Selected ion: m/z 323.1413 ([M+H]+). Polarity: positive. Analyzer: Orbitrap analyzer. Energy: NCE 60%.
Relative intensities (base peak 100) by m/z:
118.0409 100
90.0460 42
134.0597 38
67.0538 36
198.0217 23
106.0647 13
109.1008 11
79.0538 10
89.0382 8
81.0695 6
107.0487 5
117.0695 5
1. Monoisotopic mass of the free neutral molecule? 322.1351
2. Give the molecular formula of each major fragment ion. 134.0597 C8H8NO+; 118.0409 C8H6O+; 90.0460 C7H6+
3. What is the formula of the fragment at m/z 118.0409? C8H6O+
4. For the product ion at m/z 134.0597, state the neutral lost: C8H15NO2S
5. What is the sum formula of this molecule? C16H22N2O3S
6. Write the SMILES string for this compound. NS(=O)(=O)Cc1cccc(C(=O)NC2CC23CCCCC3)c1
